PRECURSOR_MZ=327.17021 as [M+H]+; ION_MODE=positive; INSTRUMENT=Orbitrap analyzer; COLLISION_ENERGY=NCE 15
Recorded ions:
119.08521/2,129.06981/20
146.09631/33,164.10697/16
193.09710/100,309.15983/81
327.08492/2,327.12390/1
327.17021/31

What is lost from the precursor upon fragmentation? H2O (water) to 309.15983
Molecular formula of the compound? C19H22N2O3
Sum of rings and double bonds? 10
Structure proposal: CCOc1ccc(NC(=O)NCC2(O)Cc3ccccc3C2)cc1
